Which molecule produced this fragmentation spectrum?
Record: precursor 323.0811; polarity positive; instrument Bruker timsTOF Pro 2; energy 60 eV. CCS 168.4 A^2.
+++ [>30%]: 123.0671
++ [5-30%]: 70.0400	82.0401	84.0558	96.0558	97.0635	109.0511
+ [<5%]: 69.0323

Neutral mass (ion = [M+H]+): 323.0811 - 1.0073 = 322.0738 Da.
Formula: C13H14N4O4S, +0.8 ppm, RDBE 9 (one of 84 candidates at 10 ppm).
Peak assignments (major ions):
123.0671 C5H7N4+, loss of C8H8O4S
109.0511 C4H5N4+, loss of C9H10O4S
96.0558 C4H6N3+, loss of C9H9NO4S
84.0558 C3H6N3+, loss of C10H9NO4S
82.0401 C3H4N3+, loss of C10H11NO4S
70.0400 C2H4N3+, loss of C11H11NO4S
Fragment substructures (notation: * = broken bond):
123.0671 *N1CCCn2ncnc21
96.0558 *CCn1ncnc1*
84.0558 *Cn1ncnc1*
82.0401 *Cn1ncnc1*
Match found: C13H14N4O4S / COC(=O)c1cccc(S(=O)(=O)N2CCCn3ncnc32)c1
